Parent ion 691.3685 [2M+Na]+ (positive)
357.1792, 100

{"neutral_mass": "334.1893", "formula": "C18H26N2O4", "fragments": "357.1792 C18H26N2NaO4+", "instrument": "Bruker timsTOF Pro 2", "collision_energy": "20/40/60 eV combined", "ccs": "261.4"}
